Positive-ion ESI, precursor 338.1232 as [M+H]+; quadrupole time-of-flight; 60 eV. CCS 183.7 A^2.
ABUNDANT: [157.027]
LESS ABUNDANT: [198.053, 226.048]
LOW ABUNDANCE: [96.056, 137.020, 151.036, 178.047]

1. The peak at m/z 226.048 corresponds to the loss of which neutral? C4H8N4
2. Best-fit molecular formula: C15H14F3N5O
3. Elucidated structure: FC(F)(F)c1ccc2c(c1)cc(C(=O)NCc1n[nH]c(C)n1)n2C
